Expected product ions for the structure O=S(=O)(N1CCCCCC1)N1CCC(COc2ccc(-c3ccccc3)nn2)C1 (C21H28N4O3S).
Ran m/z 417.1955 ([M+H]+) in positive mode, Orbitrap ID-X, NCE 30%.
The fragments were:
tall (30-100%) | 245.132 [C11H21N2O2S+]
medium (5-30%) | 79.021, 82.065 [C5H8N+], 84.081 [C5H10N+], 98.096 [C6H12N+], 148.043 [C5H10NO2S+], 162.058 [C6H12NO2S+], 191.085 [C7H15N2O2S+], 280.010, 318.090 [C15H16N3O3S+]
short (0-5%) | 173.071 [C10H9N2O+], 297.036
